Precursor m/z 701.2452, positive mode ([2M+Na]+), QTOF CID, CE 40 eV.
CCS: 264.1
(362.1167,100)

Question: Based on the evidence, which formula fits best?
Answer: C20H18FNO3
Question: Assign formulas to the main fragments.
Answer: 362.1167 C20H18FNNaO3+
Question: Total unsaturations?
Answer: 12
